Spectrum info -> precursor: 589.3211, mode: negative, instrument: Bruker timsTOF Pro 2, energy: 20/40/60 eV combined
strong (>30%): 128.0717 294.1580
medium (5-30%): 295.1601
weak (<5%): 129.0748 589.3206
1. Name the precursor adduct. [2M-H]-
2. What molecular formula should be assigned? C13H21N5O3
3. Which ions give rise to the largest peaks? 294.1580 C13H20N5O3-; 128.0717 C6H10NO2-
4. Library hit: rac-(1R,3S)-3-({[2-(3-ethyl-4H-1,2,4-triazol-4-yl)ethyl]carbamoyl}amino)cyclopentane-1-carboxylic acid
5. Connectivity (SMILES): n1(CCNC(=O)NC2CCC(C(=O)O)C2)cnnc1CC
